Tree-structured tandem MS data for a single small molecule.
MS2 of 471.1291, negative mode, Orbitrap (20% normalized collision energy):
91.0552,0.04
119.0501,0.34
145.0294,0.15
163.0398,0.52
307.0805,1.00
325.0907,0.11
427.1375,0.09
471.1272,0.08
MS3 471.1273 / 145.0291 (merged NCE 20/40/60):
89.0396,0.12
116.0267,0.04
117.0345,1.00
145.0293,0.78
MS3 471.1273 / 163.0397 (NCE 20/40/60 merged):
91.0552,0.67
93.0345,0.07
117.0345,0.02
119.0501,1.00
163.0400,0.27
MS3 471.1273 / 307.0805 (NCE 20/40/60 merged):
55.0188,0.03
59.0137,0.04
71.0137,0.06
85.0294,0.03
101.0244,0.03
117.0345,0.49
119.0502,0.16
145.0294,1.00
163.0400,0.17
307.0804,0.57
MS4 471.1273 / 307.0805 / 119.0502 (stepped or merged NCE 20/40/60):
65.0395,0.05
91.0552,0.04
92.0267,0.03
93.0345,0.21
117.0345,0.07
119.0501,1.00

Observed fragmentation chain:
C24H23O10-, minus C15H18O8 gives C9H5O2-
C24H23O10-, minus C15H16O7 gives C9H7O3-
C24H23O10-, minus C9H8O3 gives C15H15O7-, minus C7H8O6 gives C8H7O-
Question: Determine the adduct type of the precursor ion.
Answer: [M-H]-
Question: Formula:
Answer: C24H24O10
Question: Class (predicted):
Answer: Fatty acyl glycosides
Question: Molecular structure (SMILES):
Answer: O=C(C=Cc1ccc(O)cc1)OCC1OC(OC(=Cc2ccccc2)C(=O)O)C(O)C(O)C1O
